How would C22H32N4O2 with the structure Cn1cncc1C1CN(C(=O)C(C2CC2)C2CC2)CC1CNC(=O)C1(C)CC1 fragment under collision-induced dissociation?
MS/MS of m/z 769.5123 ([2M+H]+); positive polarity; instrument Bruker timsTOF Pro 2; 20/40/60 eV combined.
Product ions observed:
{263.1869,10% [C14H23N4O+] 289.1664,10% [C15H21N4O2+] 385.2605,100% [C22H33N4O2+]}
